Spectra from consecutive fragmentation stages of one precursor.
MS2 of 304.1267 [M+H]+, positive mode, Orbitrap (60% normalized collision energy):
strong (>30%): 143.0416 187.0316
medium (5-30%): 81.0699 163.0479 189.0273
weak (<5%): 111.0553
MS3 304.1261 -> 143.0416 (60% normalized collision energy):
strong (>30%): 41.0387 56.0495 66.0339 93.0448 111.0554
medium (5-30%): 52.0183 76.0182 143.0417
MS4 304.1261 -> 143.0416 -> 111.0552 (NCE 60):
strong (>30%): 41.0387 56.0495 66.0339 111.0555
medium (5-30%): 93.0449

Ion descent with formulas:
C13H17F3N3O2+ -(C7H12FNO2)-> C6H5F2N2+
Elemental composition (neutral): C13H16F3N3O2. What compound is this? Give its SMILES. O=C(Nc1ccc(C(F)(F)F)nc1)NC1(CO)CCCC1.
